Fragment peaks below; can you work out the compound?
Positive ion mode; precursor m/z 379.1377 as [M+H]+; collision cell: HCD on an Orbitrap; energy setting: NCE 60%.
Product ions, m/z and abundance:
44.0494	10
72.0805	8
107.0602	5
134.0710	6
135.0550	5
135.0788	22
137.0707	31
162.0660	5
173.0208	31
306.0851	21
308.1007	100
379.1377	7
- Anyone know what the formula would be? C18H17F3N4O2
- Give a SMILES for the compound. CCN1CCN(c2ccc(NC(=O)c3ccc(C(F)(F)F)cc3)cn2)C1=O
